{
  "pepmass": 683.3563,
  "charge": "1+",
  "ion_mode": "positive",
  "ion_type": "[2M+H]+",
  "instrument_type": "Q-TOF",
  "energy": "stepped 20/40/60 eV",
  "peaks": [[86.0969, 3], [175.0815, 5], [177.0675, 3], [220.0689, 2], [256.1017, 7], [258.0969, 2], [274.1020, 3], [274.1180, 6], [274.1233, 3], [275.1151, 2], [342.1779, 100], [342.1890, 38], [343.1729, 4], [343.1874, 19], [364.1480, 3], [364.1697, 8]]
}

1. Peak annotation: 274.1180 C14H16N3O3+, 177.0675 C9H9N2O2+, 86.0969 C5H12N+
2. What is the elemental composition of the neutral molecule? C19H23N3O3
3. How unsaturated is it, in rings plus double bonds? 10
4. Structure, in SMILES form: C1(NC(=O)Cc2noc(-c3ccc(OCC4CC4)cc3)n2)CCCC1
